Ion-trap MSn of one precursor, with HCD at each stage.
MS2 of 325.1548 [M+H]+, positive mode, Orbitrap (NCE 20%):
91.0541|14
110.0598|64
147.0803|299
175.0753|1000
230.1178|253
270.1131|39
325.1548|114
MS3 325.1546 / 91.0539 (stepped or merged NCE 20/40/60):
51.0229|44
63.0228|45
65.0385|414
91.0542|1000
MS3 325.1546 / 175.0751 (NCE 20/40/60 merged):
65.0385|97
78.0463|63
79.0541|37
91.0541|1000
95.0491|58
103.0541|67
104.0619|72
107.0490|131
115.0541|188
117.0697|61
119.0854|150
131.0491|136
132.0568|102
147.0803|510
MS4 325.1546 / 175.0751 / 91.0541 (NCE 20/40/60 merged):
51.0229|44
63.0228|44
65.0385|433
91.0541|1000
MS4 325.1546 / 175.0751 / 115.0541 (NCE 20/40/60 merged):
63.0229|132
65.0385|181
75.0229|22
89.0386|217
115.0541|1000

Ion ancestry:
C19H21N2O3+, minus C12H14N2O3 gives C7H7+
C19H21N2O3+, minus C8H10N2O gives C11H11O2+, minus C4H4O2 gives C7H7+
C19H21N2O3+, minus C8H10N2O gives C11H11O2+, minus C2H4O2 gives C9H7+
Formula	C19H20N2O3
Smiles	c1cc(OC2CN(C(=O)C3(c4ccccc4OC)CC3)C2)ccn1
